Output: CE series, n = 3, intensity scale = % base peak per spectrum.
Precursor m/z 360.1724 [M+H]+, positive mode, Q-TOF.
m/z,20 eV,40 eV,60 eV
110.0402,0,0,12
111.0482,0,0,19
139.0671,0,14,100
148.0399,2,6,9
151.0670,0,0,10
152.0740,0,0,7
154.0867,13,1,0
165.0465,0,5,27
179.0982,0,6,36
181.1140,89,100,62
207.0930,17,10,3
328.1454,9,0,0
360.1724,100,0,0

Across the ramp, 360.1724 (C19H23FN3O3+) is the base peak at the low end and 139.0671 (C7H8FN2+) at the high end.
{"formula": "C19H22FN3O3", "smiles": "COC(=O)c1c(C)[nH]c(C(=O)Nc2cc(F)cc(N3CCCC3)c2)c1C", "name": "methyl 5-{[3-fluoro-5-(pyrrolidin-1-yl)phenyl]carbamoyl}-2,4-dimethyl-1H-pyrrole-3-carboxylate"}
